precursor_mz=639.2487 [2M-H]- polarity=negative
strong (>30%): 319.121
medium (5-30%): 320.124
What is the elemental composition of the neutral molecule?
C15H17FN4O3
Which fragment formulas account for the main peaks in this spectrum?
319.121 C15H16FN4O3-
Instrument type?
Bruker timsTOF Pro 2
Energy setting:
20 eV
CCS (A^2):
233.5
